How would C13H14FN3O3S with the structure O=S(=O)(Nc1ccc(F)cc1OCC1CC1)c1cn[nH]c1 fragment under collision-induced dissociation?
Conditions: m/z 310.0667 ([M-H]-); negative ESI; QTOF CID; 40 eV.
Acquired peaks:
66.0228 (9, C3H2N2-), 82.0171 (15), 129.9846 (100, C3H2N2O2S-)
